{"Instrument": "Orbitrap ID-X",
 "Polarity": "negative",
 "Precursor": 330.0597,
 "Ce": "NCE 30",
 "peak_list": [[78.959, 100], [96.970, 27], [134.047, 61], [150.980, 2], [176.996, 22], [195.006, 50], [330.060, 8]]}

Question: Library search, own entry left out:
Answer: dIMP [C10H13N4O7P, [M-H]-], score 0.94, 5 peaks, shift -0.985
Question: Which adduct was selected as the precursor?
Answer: [M-H]-
Question: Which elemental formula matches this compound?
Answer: C10H14N5O6P
Question: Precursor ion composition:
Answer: C10H13N5O6P-
Question: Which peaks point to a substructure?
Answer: 134.047 = deprotonated adenine, 96.970 = dihydrogen phosphate, 78.959 = metaphosphate
Question: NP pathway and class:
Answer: Carbohydrates / Nucleosides
Question: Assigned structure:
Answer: Nc1ncnc2c1ncn2C1CC(O)C(COP(=O)(O)O)O1
Question: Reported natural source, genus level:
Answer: Homo
